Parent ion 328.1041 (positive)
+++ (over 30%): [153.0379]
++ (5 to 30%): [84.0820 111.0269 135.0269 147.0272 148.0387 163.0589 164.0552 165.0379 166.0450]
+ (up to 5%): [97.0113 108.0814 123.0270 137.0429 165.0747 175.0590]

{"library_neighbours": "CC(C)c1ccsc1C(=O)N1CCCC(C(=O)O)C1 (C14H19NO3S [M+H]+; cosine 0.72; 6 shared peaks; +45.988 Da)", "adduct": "[M+H]+", "candidate_formulas": "C15H13N5O4 (+0.2 ppm), C11H18FNO9 (+0.8 ppm), C15H21NO3S2 (+1.6 ppm); 57 CHNOPSFCl formulas within 10 ppm", "formula": "C15H21NO3S2", "precursor_ion": "C15H22NO3S2+", "diagnostic_ions": "84.0820 = tetrahydropyridinium (piperidine type)", "smiles": "CC1(S(=O)(=O)N2CCC3(CC2)OCCc2ccsc23)CC1", "instrument": "Bruker timsTOF Pro 2", "collision_energy": "40 eV", "ccs": "172.9"}
